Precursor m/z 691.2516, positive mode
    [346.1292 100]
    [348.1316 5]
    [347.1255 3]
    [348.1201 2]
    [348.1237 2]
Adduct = [2M+H]+
Formula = C16H21F2NO3S
Rdbe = 6
Instrument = Bruker timsTOF Pro 2
Collision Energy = 20 eV
Ccs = 263.3
